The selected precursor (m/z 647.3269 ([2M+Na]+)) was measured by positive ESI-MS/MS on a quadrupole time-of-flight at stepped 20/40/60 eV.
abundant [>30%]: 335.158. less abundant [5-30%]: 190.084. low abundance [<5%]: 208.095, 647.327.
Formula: C15H24N2O5
Smiles: O=C(O)CC1COCCN1C(=O)CN1CCCCCCC1=O
